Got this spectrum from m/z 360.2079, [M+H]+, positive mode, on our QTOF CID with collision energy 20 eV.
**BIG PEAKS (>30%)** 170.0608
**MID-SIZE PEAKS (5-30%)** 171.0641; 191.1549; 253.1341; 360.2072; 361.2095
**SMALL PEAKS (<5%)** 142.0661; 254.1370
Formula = C23H25N3O
Name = 1-(2-{[methyl(phenyl)amino]methyl}pyrrolidin-1-yl)-2-(quinolin-8-yl)ethan-1-one
Smiles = CN(CC1CCCN1C(=O)Cc1cccc2cccnc12)c1ccccc1
